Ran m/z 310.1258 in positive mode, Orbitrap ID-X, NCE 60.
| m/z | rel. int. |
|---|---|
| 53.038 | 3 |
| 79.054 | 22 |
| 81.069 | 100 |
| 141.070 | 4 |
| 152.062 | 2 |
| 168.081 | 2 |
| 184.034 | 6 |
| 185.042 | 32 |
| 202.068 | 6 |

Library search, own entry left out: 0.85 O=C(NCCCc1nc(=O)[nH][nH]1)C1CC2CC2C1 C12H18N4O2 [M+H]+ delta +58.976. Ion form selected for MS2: [M+H-H2O]+. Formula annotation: C19H21NO2S. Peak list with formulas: 202.068 C12H12NS+, 185.042 C12H9S+, 184.034 C12H8S+, 81.069 C6H9+, 79.054 C6H7+, 53.038 C4H5+. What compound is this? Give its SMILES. O=C(NCC(O)c1ccc(-c2cccs2)cc1)C1CC=CCC1.
